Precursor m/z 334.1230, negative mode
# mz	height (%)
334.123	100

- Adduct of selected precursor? [M-H]-
- Formula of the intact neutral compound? C16H21N3O3S
- PRECURSOR_FORMULA: C16H20N3O3S-
- Instrument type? Orbitrap ID-X
- Which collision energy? NCE 20
